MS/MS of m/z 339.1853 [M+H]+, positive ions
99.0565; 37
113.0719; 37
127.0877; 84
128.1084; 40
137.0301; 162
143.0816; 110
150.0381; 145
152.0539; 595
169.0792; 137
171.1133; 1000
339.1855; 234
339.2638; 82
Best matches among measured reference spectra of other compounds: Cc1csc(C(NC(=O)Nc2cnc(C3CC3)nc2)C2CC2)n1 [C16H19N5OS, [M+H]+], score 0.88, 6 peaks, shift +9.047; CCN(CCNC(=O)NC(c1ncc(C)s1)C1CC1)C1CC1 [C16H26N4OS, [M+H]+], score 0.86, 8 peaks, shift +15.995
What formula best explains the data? C16H26N4O2S
Major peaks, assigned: 171.1133 C8H15N2O2+; 169.0792 C8H13N2S+; 152.0539 C8H10NS+; 150.0381 C8H8NS+; 137.0301 C7H7NS+
double_bond_equivalents: 6
Structure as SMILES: Cc1cnc(C(NC(=O)NCCN2CCCOCC2)C2CC2)s1
Instrument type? Bruker timsTOF Pro 2
Which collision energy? 20/40/60 eV combined
CCS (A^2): 183.8
